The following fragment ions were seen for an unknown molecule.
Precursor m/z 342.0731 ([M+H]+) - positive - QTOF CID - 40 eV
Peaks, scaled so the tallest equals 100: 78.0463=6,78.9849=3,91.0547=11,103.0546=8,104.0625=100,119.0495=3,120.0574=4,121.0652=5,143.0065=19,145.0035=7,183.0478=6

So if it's [M+H]+, the molecule itself is 342.0731 - 1.0073 = 341.0658 Da.
Mass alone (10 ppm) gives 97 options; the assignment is C16H17ClFNO2S, error +1.7 ppm, RDBE 8.
Can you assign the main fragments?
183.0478 C9H11O2S+, loss of C7H7ClFN
143.0065 C7H5ClF+, loss of C9H13NO2S
104.0625 C8H8+, loss of C8H10ClFNO2S
103.0546 C8H7+, loss of C8H11ClFNO2S
91.0547 C7H7+, loss of C9H11ClFNO2S; benzyl/tropylium
78.0463 C6H6+, loss of C10H12ClFNO2S
Cleavage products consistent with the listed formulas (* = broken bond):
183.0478 *C(CS(C)(=O)=O)c1ccccc1
143.0065 *Cc1ccc(Cl)c(F)c1
104.0625 *CC(*)c1ccccc1
103.0546 *CC(*)c1ccccc1
Identified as CS(=O)(=O)CC(NCc1ccc(Cl)c(F)c1)c1ccccc1 (molecular formula C16H17ClFNO2S).
Stereochemistry: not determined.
